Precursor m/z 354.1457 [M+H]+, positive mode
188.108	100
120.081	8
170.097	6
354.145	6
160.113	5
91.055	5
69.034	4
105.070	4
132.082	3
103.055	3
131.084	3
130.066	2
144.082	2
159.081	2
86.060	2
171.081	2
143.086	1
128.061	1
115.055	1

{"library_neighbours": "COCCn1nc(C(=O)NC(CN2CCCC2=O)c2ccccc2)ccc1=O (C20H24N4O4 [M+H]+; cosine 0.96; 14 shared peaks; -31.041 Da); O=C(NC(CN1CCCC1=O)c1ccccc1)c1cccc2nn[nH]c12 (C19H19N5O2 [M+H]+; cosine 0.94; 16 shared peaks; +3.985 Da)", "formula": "C19H19N3O4", "precursor_ion": "C19H20N3O4+", "groups": "carboxylic acid, amide, lactam, benzene ring, pyridine", "smiles": "O=C(O)c1cccc(C(=O)NC(CN2CCCC2=O)c2ccccc2)n1", "name": "6-{[2-(2-oxopyrrolidin-1-yl)-1-phenylethyl]carbamoyl}pyridine-2-carboxylic acid", "instrument": "Bruker timsTOF Pro 2", "collision_energy": "20/40/60 eV combined", "ccs": "183.3"}
